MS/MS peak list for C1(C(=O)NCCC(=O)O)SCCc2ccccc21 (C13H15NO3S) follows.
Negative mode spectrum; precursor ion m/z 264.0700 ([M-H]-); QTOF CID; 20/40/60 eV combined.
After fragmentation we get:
m/z                Relative intensity ion
========================================================
88.0396            72                 C3H6NO2-
114.0192           16                 C4H4NO3-
115.0556           5                  C9H7-
149.0429           21                 C9H9S-
158.0602           3                  C10H8NO-
192.0493           8                  C10H10NOS-
264.0699           100                C13H14NO3S-
